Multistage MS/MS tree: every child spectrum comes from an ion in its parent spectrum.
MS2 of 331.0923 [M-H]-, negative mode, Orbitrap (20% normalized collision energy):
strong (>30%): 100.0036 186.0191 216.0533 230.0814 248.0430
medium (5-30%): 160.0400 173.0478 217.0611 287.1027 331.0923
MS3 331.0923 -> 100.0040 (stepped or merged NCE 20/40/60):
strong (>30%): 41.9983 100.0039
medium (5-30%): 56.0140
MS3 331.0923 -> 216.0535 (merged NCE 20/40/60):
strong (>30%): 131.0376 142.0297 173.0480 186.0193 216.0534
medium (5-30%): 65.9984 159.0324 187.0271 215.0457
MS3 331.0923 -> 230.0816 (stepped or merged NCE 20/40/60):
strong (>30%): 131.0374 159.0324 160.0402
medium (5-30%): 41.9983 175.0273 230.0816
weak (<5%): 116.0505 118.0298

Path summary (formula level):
C16H15N2O6- -(C13H13NO3)-> C3H2NO3-
C16H15N2O6- -(C5H7O3)-> C11H8N2O3-
C16H15N2O6- -(C3H3NO3)-> C13H12NO3-
Which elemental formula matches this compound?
C16H16N2O6
Chemotaxonomic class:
Amino acids, peptides, and analogues
What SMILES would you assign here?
O=C(O)CNC(=O)c1c(O)c2ccccc2n(OCC2CC2)c1=O
Best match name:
Desidustat
